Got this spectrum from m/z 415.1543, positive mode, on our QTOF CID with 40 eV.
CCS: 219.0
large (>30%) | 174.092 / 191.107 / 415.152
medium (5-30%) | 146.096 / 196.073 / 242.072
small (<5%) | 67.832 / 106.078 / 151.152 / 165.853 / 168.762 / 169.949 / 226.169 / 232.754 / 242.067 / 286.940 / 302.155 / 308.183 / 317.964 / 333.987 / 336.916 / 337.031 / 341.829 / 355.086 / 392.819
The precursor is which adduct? [M+Na]+. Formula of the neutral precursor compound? C22H21FN4O2. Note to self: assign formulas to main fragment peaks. 242.067 C14H9N3Na+; 196.073 C11H11NNaO+; 174.092 C11H12NO+; 146.096 C10H12N+. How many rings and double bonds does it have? 14. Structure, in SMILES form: Cc1cc(C(=O)NC(C)c2ccc3c(c2)CCC(=O)N3)nn1-c1ccc(F)cc1.
